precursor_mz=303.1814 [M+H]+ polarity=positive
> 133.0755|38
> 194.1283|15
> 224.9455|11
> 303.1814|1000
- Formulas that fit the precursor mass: C16H22N4O2 (-0.5 ppm), C16H30OS2 (+1.0 ppm), C11H22F4N4O (+3.8 ppm), C15H26O6 (+3.9 ppm); 11 CHNOPSFCl formulas within 5 ppm
- Formula: C16H22N4O2
- 2D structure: CC(=O)N1CCC(C(=O)NC2CN(c3ccccn3)C2)CC1
- What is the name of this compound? 1-acetyl-N-[1-(pyridin-2-yl)azetidin-3-yl]piperidine-4-carboxamide
- Which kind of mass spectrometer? Orbitrap ID-X
- CE: NCE 20%
